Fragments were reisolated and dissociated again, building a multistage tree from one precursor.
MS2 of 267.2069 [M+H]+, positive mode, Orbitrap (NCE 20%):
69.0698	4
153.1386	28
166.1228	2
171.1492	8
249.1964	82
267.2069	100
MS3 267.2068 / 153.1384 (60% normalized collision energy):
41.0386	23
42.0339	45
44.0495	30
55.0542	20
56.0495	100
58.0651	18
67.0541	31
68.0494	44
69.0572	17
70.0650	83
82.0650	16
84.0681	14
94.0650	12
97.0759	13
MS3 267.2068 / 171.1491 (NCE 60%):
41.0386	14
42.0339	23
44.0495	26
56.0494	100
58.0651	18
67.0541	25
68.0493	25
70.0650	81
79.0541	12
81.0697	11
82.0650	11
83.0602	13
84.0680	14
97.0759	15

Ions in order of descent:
C15H27N2O2+, minus C6H10O2 gives C9H17N2+
C15H27N2O2+, minus C6H8O gives C9H19N2O+
FORMULA: C15H26N2O2
SMILES: O=C(C1CCCC1)N1CCN(CC(O)C2CC2)CC1
